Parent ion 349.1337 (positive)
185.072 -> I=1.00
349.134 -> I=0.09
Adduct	[M+H]+
Candidate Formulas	C13H27ClFO5P (-1.3 ppm), C16H20N4O3S (+2.3 ppm), C10H25N2O9P (-9.6 ppm); 86 CHNOPSFCl formulas within 10 ppm
Formula	C16H20N4O3S
Precursor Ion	C16H21N4O3S+
Fragments	185.072 C11H9N2O+
Smiles	Cn1ncc(C(=O)N2CCN(S(C)(=O)=O)CC2)c1-c1ccccc1
Name	1-methanesulfonyl-4-(1-methyl-5-phenyl-1H-pyrazole-4-carbonyl)piperazine
Instrument	Bruker timsTOF Pro 2
Collision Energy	20 eV
Ccs	175.8
